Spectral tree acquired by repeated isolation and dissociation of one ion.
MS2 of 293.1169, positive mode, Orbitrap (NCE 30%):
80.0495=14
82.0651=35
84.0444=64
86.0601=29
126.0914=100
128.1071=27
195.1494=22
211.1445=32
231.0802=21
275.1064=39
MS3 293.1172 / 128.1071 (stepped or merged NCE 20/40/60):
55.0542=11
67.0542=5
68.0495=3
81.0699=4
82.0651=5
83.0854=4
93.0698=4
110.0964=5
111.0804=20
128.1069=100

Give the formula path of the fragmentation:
C11H21N2O5S+, minus C4H7NO4S gives C7H14NO+
What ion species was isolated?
[M+H]+
Anyone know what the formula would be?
C11H20N2O5S
What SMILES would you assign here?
O=C(O)CCC1CCN(S(=O)(=O)N2CCOCC2)C1
